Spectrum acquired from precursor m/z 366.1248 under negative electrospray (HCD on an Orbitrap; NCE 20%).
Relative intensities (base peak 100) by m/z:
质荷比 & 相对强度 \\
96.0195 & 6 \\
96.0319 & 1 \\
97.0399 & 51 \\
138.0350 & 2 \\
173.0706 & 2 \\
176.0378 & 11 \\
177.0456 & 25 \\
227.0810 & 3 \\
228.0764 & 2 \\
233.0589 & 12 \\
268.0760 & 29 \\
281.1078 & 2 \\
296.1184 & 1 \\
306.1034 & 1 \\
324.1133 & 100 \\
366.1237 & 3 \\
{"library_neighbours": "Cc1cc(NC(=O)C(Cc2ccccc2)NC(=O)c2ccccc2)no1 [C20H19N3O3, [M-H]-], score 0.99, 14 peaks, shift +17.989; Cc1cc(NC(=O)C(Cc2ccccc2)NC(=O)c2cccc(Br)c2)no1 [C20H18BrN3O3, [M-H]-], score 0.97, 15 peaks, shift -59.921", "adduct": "[M-H]-", "candidate_formulas": "C15H18F5N3O2 (+0.4 ppm), C15H21N5O4S (+1.8 ppm), C20H18FN3O3 (-3.1 ppm); 46 CHNOPSFCl formulas within 5 ppm", "formula": "C20H18FN3O3", "fragments": "324.1133 C18H15FN3O2-, 233.0589 C16H9O2-, 227.0810 C13H11N2O2-, 97.0399 C4H5N2O-", "groups": "amide; benzene ring; aryl fluoride", "smiles": "Cc1cc(NC(=O)C(Cc2ccccc2)NC(=O)c2cccc(F)c2)no1"}
